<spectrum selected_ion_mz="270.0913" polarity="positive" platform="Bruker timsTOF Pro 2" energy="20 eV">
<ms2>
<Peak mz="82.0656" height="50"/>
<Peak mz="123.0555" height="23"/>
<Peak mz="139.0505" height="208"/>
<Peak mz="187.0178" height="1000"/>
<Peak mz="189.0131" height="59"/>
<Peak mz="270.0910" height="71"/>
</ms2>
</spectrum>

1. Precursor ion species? [M+H-H2O]+
2. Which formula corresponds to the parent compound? C11H17N3O4S
3. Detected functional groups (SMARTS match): amide; alcohol; sulfonamide; pyrrolidine
4. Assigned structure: Cn1cc(S(=O)(=O)N2CCC(C)(O)C2)cc1C(N)=O
